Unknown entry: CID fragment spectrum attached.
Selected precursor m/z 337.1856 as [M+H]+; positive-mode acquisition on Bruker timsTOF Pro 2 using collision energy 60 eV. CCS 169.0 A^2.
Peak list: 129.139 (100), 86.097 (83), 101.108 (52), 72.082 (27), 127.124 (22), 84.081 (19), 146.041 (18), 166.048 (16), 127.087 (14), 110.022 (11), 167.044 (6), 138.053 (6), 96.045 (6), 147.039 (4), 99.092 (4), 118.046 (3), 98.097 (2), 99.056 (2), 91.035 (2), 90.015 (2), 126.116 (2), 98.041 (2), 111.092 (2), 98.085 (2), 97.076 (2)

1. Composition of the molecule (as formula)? C14H23F3N4O2
2. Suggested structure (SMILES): C1CN(C(=O)NC2CC(=O)N(CC(F)(F)F)C2)CCCN1CC
